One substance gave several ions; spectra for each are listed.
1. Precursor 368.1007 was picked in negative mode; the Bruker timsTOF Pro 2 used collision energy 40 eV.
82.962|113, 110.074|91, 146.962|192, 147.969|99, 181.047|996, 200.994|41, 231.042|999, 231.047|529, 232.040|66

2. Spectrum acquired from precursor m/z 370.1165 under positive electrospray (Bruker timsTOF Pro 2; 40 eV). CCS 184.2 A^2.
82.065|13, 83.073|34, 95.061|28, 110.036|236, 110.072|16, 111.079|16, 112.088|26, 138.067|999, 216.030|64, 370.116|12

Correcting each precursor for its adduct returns 369.1080 from 368.1007 as [M-H]-, 369.1092 from 370.1165 as [M+H]+.
{"formula": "C12H18F3N5O3S", "fragments": "from the [M-H]- precursor, 231.042 C6H10F3N2O2S-; 200.994 C7H3F2N2OS-; 147.969 CHF3NO2S-; 146.962 CF3NO2S-", "smiles": "CCn1cc(NC(=O)NC2CCN(S(=O)(=O)C(F)(F)F)CC2)cn1", "name": "3-(1-ethyl-1H-pyrazol-4-yl)-1-(1-trifluoromethanesulfonylpiperidin-4-yl)urea"}
